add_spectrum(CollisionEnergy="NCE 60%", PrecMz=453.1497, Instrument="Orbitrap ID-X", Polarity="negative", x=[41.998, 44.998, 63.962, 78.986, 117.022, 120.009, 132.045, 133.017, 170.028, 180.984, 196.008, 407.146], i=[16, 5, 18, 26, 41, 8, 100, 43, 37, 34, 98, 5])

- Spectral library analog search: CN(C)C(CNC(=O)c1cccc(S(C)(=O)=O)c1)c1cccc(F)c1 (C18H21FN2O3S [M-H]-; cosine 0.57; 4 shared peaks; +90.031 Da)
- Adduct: [M+HCOO]-
- Formulas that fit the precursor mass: C16H29F4O3PS (+0.9 ppm), C23H24N2O3S (+1.8 ppm), C13H25N6O7P (-1.8 ppm), C14H28Cl2F2N4O3 (+2.1 ppm), C23H24F4S (-4.9 ppm); 85 CHNOPSFCl formulas within 5 ppm
- Assigned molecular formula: C23H24N2O3S
- Assign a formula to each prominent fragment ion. 196.008 C8H6NO3S-; 132.045 C8H6NO-; 117.022 C7H3NO-
- Diagnostic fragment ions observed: 41.998 = cyanate
- Proposed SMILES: CS(=O)(=O)c1cccc(NC(=O)N2CCC(c3cccc4ccccc34)CC2)c1
